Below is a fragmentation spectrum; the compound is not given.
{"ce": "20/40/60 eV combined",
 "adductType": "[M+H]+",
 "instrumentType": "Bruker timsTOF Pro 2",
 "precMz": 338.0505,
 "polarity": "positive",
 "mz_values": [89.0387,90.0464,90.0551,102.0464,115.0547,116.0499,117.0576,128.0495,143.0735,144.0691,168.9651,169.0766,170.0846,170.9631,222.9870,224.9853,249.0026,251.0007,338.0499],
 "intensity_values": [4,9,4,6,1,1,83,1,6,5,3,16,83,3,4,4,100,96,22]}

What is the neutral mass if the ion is [M+H]+? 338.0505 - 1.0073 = 337.0432 Da.
Allowing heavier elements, C14H16BrN3O2 fits at +1.9 ppm (RDBE 8).
Interpretation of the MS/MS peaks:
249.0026 C11H10BrN2+, loss of C3H7NO2
222.9870 C9H8BrN2+, loss of C5H9NO2
170.0846 C11H10N2+, loss of C3H7BrNO2
169.0766 C11H9N2+, loss of C3H8BrNO2
144.0691 C9H8N2+, loss of C5H9BrNO2
90.0551 C3H8NO2+, loss of C11H9BrN2
Cleaved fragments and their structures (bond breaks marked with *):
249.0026 *C(C)c1nc(-c2ccc(Br)cc2)c[nH]1
222.9870 *c1nc(-c2ccc(Br)cc2)c[nH]1
170.0846 *c1ccc(-c2c[nH]c(C(*)C)n2)cc1
169.0766 *c1ccc(-c2c[nH]c(C(*)C)n2)cc1
Structure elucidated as COCC(=O)NC(C)c1nc(-c2ccc(Br)cc2)c[nH]1; its formula is C14H16BrN3O2.
